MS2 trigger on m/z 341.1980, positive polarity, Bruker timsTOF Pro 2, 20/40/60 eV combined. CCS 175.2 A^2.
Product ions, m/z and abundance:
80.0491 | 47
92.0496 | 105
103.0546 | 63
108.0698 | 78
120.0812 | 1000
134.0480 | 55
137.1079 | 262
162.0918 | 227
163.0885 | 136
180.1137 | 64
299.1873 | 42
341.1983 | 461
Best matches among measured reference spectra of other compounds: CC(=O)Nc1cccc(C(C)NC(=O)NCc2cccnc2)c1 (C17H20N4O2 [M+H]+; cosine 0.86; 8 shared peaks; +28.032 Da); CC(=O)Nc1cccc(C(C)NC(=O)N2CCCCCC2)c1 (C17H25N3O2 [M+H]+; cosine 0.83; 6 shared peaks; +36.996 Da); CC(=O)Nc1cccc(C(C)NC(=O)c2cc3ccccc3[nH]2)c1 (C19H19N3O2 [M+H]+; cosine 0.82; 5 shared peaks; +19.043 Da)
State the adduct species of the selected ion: [M+H]+
Candidate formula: C19H24N4O2
Can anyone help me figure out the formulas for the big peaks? 162.0918 C10H12NO+, 137.1079 C8H13N2+, 120.0812 C8H10N+
Detected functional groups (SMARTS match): amide; urea; benzene ring; pyridine
Annotation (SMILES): CC(NC(=O)NC(CC)c1ccncc1)c1cccc(NC(C)=O)c1
